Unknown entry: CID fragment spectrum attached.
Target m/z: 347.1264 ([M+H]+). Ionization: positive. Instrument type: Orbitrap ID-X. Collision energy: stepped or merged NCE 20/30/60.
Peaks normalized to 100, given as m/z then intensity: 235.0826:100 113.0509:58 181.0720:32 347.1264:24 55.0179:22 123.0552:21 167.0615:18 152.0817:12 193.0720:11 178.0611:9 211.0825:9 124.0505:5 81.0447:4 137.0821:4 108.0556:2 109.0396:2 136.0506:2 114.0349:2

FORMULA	C15H15FN6O3
SMILES	Cn1c(=O)c2c(ncn2CCC(=O)Nc2ccncc2F)n(C)c1=O
